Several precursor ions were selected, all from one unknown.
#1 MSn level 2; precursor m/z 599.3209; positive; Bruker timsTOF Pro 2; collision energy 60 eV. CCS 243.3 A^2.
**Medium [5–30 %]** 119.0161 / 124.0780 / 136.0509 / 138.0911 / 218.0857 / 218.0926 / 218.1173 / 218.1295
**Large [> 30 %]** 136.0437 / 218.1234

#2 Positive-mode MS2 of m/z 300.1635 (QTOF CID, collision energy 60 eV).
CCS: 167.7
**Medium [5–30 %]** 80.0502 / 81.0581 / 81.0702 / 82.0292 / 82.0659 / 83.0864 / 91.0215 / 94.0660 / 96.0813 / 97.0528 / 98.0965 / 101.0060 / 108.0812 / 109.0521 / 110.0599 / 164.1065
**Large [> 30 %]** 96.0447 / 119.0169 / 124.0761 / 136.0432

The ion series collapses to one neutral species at 299.1568 from 599.3209 as [2M+H]+, 299.1562 from 300.1635 as [M+H]+.
Q: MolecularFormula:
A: C15H25NO3S
Q: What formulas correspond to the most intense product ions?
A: from the [2M+H]+ precursor, 218.0857 C9H16NO3S+, 138.0911 C8H12NO+, 136.0437 C4H10NO2S+, 119.0161 C4H7O2S+
Q: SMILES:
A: C=CCCC(=O)N(C1CCCCC1)C1CCS(=O)(=O)C1
